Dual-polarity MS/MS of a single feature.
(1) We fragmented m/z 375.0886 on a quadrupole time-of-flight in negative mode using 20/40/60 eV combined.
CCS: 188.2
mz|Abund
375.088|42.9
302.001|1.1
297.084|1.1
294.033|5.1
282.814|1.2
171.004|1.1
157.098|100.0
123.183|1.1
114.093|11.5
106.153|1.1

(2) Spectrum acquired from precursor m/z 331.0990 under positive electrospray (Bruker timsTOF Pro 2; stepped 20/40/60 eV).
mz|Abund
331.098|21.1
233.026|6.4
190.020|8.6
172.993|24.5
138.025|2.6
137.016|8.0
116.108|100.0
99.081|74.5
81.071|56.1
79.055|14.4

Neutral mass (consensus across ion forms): 330.0904 from 375.0886 as [M+HCOO]-; 330.0917 from 331.0990 as [M+H]+
1. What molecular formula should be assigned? C15H20Cl2N2O2
2. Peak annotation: from the [M+HCOO]- precursor, 157.098 C7H13N2O2-, 114.093 C6H12NO-
3. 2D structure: O=C(NCCc1cc(Cl)cc(Cl)c1)NC1CCCOCC1
